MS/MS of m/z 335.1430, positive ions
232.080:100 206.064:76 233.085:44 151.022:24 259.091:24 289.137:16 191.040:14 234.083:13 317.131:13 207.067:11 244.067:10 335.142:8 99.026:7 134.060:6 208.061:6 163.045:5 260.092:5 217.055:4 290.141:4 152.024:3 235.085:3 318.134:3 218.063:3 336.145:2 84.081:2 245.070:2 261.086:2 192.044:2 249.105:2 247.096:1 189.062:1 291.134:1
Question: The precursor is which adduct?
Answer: [M+H]+
Question: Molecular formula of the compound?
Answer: C17H22N2O3S
Question: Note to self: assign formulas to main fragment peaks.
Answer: 317.131 C17H21N2O2S+; 289.137 C16H21N2OS+; 259.091 C14H15N2OS+; 244.067 C13H12N2OS+; 234.083 C12H14N2OS+; 232.080 C13H14NOS+; 206.064 C11H12NOS+; 191.040 C10H9NOS+
Question: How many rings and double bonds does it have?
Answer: 8
Question: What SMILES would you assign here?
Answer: COc1ccc(-c2nc(C)c(C(C)NC(=O)C(C)(C)O)s2)cc1
Question: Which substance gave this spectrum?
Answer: 2-hydroxy-N-{1-[2-(4-methoxyphenyl)-4-methyl-1,3-thiazol-5-yl]ethyl}-2-methylpropanamide
Question: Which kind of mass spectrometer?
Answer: Bruker timsTOF Pro 2
Question: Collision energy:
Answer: 40 eV
Question: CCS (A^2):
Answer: 184.7
